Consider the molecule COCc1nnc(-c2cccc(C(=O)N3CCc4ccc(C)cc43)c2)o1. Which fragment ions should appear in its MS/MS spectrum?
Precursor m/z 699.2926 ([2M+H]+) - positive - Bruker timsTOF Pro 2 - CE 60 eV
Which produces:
mz,intensity,formula
132.0812,3,C9H10N+
146.0241,3,
187.0500,8,C10H7N2O2+
189.0649,3,C10H9N2O2+
217.0612,100,C11H9N2O3+
264.1019,11,
318.1238,8,C19H16N3O2+
350.1506,86,C20H20N3O3+
CCS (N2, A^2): 262.0
